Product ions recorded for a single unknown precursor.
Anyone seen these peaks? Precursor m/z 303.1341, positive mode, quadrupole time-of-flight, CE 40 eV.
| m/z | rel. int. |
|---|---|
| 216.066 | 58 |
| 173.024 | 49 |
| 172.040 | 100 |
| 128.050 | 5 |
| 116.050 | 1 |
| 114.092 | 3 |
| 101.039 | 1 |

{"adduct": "[M+H]+", "fragments": "216.066 C12H10NO3+, 173.024 C10H5O3+, 172.040 C10H6NO2+, 114.092 C6H12NO+", "neutral_losses": "C4H9NO (morpholine) to 216.066", "formula": "C16H18N2O4", "rdbe": "9", "groups": "amide, tertiary amine, benzene ring, morpholine", "smiles": "O=C(NCCN1CCOCC1)c1cc2ccccc2oc1=O"}
